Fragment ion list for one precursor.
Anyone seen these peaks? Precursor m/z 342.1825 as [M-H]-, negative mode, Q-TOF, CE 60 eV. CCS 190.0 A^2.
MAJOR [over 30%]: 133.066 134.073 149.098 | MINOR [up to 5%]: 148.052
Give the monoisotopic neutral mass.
343.1896
Report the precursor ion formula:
C19H24N3O3-
Fragment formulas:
149.098 C10H13O-, 148.052 C7H6N3O-, 134.073 C7H8N3-, 133.066 C9H9O-
m/z 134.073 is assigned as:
C7H8N3-
What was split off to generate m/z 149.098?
C9H11N3O2
What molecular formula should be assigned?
C19H25N3O3
Equivalents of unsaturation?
9
Which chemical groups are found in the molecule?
amide, benzene ring
Name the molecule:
N-[2-(3-tert-butylphenoxy)ethyl]-5,6-dimethyl-3-oxo-2,3-dihydropyridazine-4-carboxamide
Structure, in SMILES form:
Cc1n[nH]c(=O)c(C(=O)NCCOc2cccc(C(C)(C)C)c2)c1C
